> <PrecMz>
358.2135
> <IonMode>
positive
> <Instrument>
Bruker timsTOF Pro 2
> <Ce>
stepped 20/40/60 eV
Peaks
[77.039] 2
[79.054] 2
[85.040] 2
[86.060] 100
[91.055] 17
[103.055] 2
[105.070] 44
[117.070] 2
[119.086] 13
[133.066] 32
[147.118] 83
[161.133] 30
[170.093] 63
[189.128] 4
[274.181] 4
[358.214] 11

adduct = [M+H]+
fragments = 170.093 C7H12N3O2+, 147.118 C11H15+, 86.060 C4H8NO+
formula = C20H27N3O3
smiles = Cc1noc(C2COCCN2C(=O)CCc2ccc(CC(C)C)cc2)n1
